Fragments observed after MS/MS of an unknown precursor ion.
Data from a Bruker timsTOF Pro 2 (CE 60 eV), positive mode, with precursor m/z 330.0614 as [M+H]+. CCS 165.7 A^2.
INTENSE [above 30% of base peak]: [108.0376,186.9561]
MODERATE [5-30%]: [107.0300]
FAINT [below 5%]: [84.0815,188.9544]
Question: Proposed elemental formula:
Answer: C13H17BrFN3O
Question: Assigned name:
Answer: 4-{[(5-bromo-2-fluorophenyl)methyl]amino}piperidine-1-carboxamide
Question: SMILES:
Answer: NC(=O)N1CCC(NCc2cc(Br)ccc2F)CC1
